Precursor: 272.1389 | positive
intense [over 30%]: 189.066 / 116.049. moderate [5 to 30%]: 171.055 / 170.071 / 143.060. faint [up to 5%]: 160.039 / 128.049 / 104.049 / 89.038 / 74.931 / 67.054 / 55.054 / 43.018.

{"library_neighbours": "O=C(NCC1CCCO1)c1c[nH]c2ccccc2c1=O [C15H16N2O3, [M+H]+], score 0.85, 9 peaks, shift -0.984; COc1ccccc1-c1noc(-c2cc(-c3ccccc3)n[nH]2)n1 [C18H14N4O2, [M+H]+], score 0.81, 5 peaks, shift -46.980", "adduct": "[M+H]+", "candidate_formulas": "C7H21N5O4S (+0.7 ppm), C15H17N3O2 (-1.7 ppm), C10H17F4N3O (+3.1 ppm), C8H14FN9O (+4.0 ppm); 8 CHNOPSFCl formulas within 5 ppm", "formula": "C15H17N3O2", "precursor_ion": "C15H18N3O2+", "groups": "amide; benzene ring; imidazole", "smiles": "CC1(CNC(=O)c2cnc(-c3ccccc3)[nH]2)COC1", "instrument": "Orbitrap ID-X", "collision_energy": "NCE 60"}
